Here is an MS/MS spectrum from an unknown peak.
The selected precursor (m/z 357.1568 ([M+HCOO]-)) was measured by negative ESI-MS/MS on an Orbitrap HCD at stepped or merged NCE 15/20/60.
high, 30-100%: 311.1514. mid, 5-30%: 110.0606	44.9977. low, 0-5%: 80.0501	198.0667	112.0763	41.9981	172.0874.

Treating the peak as [M+HCOO]- leaves a neutral of 357.1568 - 44.9982 = 312.1586 Da.
Taking C17H20N4O2 from the 17 candidates at 5 ppm (-0.1 ppm error, RDBE 10).
Explaining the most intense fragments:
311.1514 C17H19N4O2-, loss of formic acid from the adduct (CH2O2)
198.0667 C11H8N3O-, loss of C7H13NO3
112.0763 C6H10NO-, loss of C12H11N3O3
110.0606 C6H8NO-, loss of C12H13N3O3
80.0501 C5H6N-, loss of C13H15N3O4
Solution: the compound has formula C17H20N4O2 and SMILES O=C(Nc1cccc(Cn2cccn2)c1)N1C2CCC1COC2.
